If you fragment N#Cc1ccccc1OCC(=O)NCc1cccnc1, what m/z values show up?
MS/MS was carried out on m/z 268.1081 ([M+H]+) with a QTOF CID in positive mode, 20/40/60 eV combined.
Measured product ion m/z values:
268.109 <100> [C15H14N3O2+] 150.079 <11> [C8H10N2O+] 120.045 <13> [C7H6NO+] 107.061 <67> [C6H7N2+] 93.057 <31> [C6H7N+] 92.050 <42> [C6H6N+]
80.050 <18> [C5H6N+] 65.039 <3> [C5H5+]
CCS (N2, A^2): 156.7
